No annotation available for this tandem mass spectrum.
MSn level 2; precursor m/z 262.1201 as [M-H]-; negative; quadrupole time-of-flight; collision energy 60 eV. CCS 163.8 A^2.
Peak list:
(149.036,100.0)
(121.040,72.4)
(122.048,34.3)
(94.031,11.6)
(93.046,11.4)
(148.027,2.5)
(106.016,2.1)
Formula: C13H17N3O3
Smiles: COc1ccc(NC(=O)C2CCCC(=O)N2)c(C)n1
